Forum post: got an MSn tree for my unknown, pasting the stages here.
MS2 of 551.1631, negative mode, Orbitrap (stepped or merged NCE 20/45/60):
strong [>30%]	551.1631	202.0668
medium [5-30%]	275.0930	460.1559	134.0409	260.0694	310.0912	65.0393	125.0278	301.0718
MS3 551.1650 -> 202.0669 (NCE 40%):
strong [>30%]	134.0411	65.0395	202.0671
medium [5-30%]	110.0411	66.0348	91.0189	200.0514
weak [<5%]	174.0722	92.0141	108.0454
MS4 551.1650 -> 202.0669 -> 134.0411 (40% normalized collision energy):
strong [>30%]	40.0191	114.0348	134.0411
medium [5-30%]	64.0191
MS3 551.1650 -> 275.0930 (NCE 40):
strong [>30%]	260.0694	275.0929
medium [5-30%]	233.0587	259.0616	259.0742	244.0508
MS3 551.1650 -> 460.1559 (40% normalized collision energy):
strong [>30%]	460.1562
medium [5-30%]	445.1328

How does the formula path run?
C30H21F2N6O3- -(C18H12FN5O2)-> C12H9FNO-
C30H21F2N6O3- -(C14H10F2N2O2)-> C16H11N4O-
- How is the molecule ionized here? [M-H]-
- Suggest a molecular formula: C30H22F2N6O3
- Which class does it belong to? Benzene and substituted derivatives / Anilides
- Structural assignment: c12cc(-c3cn[nH]c3)c(Oc3ccc(NC(=O)c4ccc(C)n(-c5ccc(F)cc5)c4=O)cc3F)cc1cnn2C
- Assigned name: Merestinib
